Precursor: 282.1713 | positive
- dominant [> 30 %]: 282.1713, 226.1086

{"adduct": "[M+H]+", "neutral_mass": "281.1640", "candidate_formulas": "C16H19N5 (-0.1 ppm), C12H24FNO5 (+0.6 ppm), C13H28FNS2 (-2.5 ppm), C15H23NO4 (+4.7 ppm); 6 CHNOPSFCl formulas within 5 ppm", "formula": "C16H19N5", "class": "Organoheterocyclic compounds > Azoles > Pyrazoles", "smiles": "Cc1ccc(-c2nn(C(C)(C)C)c3ncnc(N)c23)cc1", "instrument": "Orbitrap ID-X", "collision_energy": "NCE 20%"}
